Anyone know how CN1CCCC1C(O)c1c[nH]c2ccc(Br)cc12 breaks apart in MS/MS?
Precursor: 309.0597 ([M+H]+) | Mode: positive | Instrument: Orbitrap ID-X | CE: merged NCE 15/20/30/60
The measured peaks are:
intermediate: 84.0807,96.0808,130.0652,183.0919,207.9759,211.1232,212.1311 | dominant: 291.0491
